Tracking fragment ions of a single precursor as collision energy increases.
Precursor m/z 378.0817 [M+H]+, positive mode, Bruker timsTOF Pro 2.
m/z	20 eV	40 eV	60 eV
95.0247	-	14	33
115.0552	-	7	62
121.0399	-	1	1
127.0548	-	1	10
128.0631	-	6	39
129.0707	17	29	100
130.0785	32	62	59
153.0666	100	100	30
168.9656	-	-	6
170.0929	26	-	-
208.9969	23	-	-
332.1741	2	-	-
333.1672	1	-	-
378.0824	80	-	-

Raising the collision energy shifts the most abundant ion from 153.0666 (C7H9N2O2+) to 129.0707 (C10H9+).
FRAGMENTS: 208.9969 C10H10Br+; 170.0929 C7H12N3O2+; 153.0666 C7H9N2O2+; 130.0785 C10H10+; 129.0707 C10H9+; 128.0631 C10H8+; 127.0548 C10H7+; 115.0552 C9H7+
FORMULA: C17H20BrN3O2
SMILES: COCCn1ccc(C(=O)NC2CC(c3ccc(Br)cc3)C2)n1
